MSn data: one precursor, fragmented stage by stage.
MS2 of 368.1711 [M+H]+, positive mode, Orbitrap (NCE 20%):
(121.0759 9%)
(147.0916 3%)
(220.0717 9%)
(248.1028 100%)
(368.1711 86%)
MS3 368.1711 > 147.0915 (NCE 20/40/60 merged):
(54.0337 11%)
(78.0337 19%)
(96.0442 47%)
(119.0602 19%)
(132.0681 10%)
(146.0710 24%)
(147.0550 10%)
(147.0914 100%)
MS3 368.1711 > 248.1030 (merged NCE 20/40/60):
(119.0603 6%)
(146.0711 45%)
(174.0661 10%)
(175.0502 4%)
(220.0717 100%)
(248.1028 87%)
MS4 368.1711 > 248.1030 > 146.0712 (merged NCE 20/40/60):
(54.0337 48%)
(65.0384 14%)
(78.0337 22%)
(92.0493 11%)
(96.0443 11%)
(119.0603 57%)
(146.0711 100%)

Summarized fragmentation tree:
C19H22N5O3+ -(C10H11N3O3)-> C9H11N2+
C19H22N5O3+ -(C7H8N2)-> C12H14N3O3+ -(C4H6O3)-> C8H8N3+
Q: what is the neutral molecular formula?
C19H21N5O3
Write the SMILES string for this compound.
CCOC(=O)c1c(C)oc2ncnc(N3CCN(c4ccccn4)CC3)c12
Which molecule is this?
ETHYL 6-METHYL-4-[4-(PYRIDIN-2-YL)PIPERAZIN-1-YL]FURO[2,3-D]PYRIMIDINE-5-CARBOXYLATE
